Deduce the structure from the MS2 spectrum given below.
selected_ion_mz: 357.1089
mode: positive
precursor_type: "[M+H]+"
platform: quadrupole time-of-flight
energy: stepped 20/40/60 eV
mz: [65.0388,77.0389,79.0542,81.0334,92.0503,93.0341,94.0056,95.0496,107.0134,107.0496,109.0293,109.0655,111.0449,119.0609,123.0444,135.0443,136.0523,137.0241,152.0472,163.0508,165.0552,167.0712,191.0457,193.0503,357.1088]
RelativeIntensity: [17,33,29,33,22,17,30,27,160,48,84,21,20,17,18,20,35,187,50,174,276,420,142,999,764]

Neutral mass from [M+H]+: 357.1089 - 1.0073 = 356.1016 Da.
109 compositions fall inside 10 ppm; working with C18H16N2O6 (+2.2 ppm; RDBE 12).
Product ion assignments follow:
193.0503 C10H9O4+, loss of C8H8N2O2
191.0457 C9H7N2O3+, loss of C9H10O3
167.0712 C9H11O3+, loss of C9H6N2O3
165.0552 C9H9O3+, loss of C9H8N2O3
163.0508 C8H7N2O2+, loss of C10H10O4
152.0472 C8H8O3+, loss of C10H9N2O3
137.0241 C7H5O3+, loss of C11H12N2O3
109.0293 C6H5O2+, loss of C12H12N2O4
107.0134 C6H3O2+, loss of C12H14N2O4
Give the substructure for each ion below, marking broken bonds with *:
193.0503 *C(=O)c1cc(OC)c2c(c1)OCCO2
191.0457 *C(=O)Nc1ccc2c(c1)oc(=O)n2C
167.0712 *c1cc(OC)c2c(c1)OCCO2
165.0552 *c1cc(OC)c2c(c1)OCCO2
This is 8-methoxy-N-(3-methyl-2-oxo-2,3-dihydro-1,3-benzoxazol-6-yl)-2,3-dihydro-1,4-benzodioxine-6-carboxamide (C18H16N2O6): COc1cc(C(=O)Nc2ccc3c(c2)oc(=O)n3C)cc2c1OCCO2
